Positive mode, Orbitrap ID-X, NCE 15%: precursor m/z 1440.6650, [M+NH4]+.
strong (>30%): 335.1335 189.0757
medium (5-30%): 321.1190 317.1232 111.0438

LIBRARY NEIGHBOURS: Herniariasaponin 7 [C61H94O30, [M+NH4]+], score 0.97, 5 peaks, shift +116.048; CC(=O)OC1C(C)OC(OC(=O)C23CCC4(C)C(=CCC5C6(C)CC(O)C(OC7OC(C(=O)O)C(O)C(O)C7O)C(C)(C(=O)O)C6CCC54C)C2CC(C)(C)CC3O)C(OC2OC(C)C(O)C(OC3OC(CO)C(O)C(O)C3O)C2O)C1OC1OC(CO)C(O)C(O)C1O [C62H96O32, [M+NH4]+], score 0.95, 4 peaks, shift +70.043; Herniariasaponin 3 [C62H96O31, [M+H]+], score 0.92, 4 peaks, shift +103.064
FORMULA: C66H102O33
CLASS: Lipids and lipid-like molecules > Prenol lipids > Terpene glycosides
GROUPS: carboxylic acid, ester, aldehyde, alcohol, glycoside
SMILES: CC(=O)OC1C(C)OC(OC(=O)C23CCC(C)(C)CC2C2=CCC4C5(C)CCC(OC6OC(C(=O)O)C(O)C(O)C6OC6OC(CO)C(O)C(O)C6O)C(C)(C=O)C5CCC4(C)C2(C)CC3O)C(OC2OC(C)C(OC3OCC(O)C(O)C3O)C(O)C2O)C1OC1OC(CO)C(O)C1O
MAIN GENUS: Gypsophila
